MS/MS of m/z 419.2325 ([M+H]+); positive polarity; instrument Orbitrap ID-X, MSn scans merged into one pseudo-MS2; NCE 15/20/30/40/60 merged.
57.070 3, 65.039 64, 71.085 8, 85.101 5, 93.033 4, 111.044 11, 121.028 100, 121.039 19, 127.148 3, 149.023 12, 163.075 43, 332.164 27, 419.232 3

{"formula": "C26H30N2O3", "fragments": "163.075 C10H11O2+, 121.028 C7H5O2+, 65.039 C5H5+", "rdbe": "13", "smiles": "c12ccccc1c(C(CNC(=O)c1ccc(OC(C)C)cc1)N1CCOCC1)ccc2"}
